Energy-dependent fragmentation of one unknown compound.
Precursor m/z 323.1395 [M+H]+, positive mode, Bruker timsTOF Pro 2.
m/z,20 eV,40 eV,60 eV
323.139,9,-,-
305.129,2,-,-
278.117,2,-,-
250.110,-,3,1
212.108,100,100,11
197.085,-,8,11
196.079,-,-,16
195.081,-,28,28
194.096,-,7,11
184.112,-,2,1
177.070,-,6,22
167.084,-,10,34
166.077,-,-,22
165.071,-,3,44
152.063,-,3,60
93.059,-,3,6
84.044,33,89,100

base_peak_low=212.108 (C14H14NO+); base_peak_high=84.044 (C4H6NO+)
Give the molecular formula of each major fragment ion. 212.108 C14H14NO+; 197.085 C13H11NO+; 195.081 C14H11O+; 194.096 C14H12N+; 177.070 C14H9+; 167.084 C13H11+; 166.077 C13H10+; 165.071 C13H9+. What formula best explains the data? C19H18N2O3. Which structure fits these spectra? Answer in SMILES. O=C1CCC(C(=O)Nc2cccc(-c3ccc4c(c3)CCO4)c2)N1.
